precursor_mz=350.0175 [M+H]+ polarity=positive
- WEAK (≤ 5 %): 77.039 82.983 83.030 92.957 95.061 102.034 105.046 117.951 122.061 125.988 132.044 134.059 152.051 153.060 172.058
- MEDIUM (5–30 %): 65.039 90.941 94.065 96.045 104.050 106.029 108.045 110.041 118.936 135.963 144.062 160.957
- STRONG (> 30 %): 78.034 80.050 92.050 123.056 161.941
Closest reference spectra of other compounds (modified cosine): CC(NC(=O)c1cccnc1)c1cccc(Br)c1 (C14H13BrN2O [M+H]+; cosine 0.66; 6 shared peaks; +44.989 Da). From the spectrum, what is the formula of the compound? C12H10ClF2N3O3S. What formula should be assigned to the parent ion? C12H11ClF2N3O3S+. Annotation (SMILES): O=C(NCc1cccnc1OCC(F)F)c1snc(O)c1Cl. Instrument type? Bruker timsTOF Pro 2. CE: 60 eV. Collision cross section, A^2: 175.1.
